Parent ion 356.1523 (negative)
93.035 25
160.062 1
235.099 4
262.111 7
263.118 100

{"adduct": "[M-H]-", "formula": "C21H19N5O", "smiles": "c1(CNc2cncc(-n3cccn3)n2)cccc(COc2ccccc2)c1", "instrument": "Bruker timsTOF Pro 2", "collision_energy": "40 eV", "ccs": "190.2"}
